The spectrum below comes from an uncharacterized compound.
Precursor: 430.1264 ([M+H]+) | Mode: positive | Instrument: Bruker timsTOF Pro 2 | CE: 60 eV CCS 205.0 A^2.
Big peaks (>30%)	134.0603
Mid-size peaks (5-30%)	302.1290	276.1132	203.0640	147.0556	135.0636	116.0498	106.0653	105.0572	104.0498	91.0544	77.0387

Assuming [M+H]+, what neutral mass results? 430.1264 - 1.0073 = 429.1191 Da.
formula_candidates=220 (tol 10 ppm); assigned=C21H23N3O3S2; error=+2.4 ppm; rdbe=12
The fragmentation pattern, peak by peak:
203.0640 C11H11N2S+, loss of C10H13NO3S
134.0603 C8H8NO+, loss of C13H16N2O2S2
116.0498 C8H6N+, loss of C13H18N2O3S2
106.0653 C7H8N+, loss of C14H16N2O3S2
105.0572 C7H7N+, loss of C14H17N2O3S2
104.0498 C7H6N+, loss of C14H18N2O3S2
91.0544 C7H7+, loss of C14H17N3O3S2; benzyl/tropylium
Substructure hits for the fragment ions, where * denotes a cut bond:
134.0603 *C(=O)c1ccccc1N(*)C
106.0653 *c1ccccc1N(*)C
105.0572 *c1ccccc1N(*)C
104.0498 *c1ccccc1N(*)C
Annotated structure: 2-(N-methylmethanesulfonamido)-N-{4-[4-(propan-2-yl)phenyl]-1,3-thiazol-2-yl}benzamide (C21H23N3O3S2), CC(C)c1ccc(-c2csc(NC(=O)c3ccccc3N(C)S(C)(=O)=O)n2)cc1
